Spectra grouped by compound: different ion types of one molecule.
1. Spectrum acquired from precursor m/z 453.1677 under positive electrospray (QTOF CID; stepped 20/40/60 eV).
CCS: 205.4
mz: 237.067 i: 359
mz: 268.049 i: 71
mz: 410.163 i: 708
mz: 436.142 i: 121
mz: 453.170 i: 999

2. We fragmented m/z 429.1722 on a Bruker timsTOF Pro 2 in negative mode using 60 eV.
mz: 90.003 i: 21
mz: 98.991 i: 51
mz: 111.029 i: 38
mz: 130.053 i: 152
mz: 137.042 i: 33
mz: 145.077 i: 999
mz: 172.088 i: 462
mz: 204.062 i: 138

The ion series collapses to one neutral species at 430.1785 from 453.1677 as [M+Na]+, 430.1795 from 429.1722 as [M-H]-.
Question: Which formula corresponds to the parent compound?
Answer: C20H26N6O3S
Question: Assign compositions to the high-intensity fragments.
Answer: from the [M+Na]+ precursor, 436.142 C20H23N5NaO3S+; 410.163 C19H25N5NaO2S+
Question: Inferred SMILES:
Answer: CCc1ccccc1-n1cnnc1SCC(=O)NC1CCC(C(=O)NC(N)=O)CC1
